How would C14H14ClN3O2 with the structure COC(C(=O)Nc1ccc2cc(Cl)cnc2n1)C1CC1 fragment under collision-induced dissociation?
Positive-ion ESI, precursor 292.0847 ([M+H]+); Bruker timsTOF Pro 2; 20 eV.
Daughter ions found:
85.066,3 (C5H9O+)
180.033,3 (C8H7ClN3+)
206.012,68 (C9H5ClN3O+)
215.038,4
219.020,2
232.064,100 (C12H11ClN3+)
260.059,74 (C13H11ClN3O+)
292.085,11 (C14H15ClN3O2+)
Collision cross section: 166.1
